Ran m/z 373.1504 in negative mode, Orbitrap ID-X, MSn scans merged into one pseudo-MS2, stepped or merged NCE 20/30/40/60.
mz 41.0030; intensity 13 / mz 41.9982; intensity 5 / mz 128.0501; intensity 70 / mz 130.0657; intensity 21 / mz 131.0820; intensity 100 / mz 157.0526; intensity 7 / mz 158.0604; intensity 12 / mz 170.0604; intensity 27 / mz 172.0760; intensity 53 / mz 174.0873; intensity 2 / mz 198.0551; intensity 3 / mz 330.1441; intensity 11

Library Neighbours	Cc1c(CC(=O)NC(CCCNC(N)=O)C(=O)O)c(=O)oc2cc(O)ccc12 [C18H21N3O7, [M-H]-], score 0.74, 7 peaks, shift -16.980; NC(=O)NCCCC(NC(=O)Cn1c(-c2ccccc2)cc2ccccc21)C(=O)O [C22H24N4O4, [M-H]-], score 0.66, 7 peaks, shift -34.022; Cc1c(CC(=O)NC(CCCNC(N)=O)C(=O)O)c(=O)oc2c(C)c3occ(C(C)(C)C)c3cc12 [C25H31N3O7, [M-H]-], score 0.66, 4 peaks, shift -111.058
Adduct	[M-H]-
Neutral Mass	374.1590
Formula	C18H22N4O5
Fragments	172.0760 C11H10NO-; 131.0820 C5H11N2O2-; 128.0501 C9H6N-
Groups	carboxylic acid; amide; ketone; urea; benzene ring; indole
Smiles	CC(=O)c1cn(CC(=O)NC(CCCNC(N)=O)C(=O)O)c2ccccc12
